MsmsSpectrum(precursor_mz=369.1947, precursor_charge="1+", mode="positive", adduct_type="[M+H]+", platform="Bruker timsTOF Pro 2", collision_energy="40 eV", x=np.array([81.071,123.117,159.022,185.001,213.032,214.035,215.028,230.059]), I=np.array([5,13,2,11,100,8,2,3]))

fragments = 213.032 C10H10ClO3+, 185.001 C8H6ClO3+, 123.117 C9H15+, 81.071 C6H9+
formula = C19H29ClN2O3
rdbe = 6
smiles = CCOc1c(Cl)cc(C(=O)NC2CC(C)(C)NC(C)(C)C2)cc1OC
